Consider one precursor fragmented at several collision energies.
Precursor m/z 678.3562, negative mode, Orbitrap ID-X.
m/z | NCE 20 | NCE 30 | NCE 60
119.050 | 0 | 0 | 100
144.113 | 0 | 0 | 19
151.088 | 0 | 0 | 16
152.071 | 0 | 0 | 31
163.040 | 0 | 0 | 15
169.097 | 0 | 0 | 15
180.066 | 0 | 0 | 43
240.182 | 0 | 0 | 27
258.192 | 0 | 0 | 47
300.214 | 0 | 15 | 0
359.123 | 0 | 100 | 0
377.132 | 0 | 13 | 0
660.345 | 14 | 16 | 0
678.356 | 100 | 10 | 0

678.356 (C30H48N9O9-) is most intense at low collision energy but is overtaken by 119.050 (C8H7O-) at high collision energy.
ADDUCT: [M-H]-
FRAGMENTS: 660.345 C30H46N9O8-; 300.214 C12H26N7O2-; 240.182 C11H22N5O-; 180.066 C9H10NO3-; 169.097 C8H13N2O2-; 163.040 C9H7O3-; 152.071 C8H10NO2-; 151.088 C8H11N2O-
FORMULA: C30H49N9O9
NAME: Thymopentin
SMILES: CC(C)C(NC(=O)C(CC(=O)O)NC(=O)C(CCCCN)NC(=O)C(N)CCCN=C(N)N)C(=O)NC(Cc1ccc(O)cc1)C(=O)O
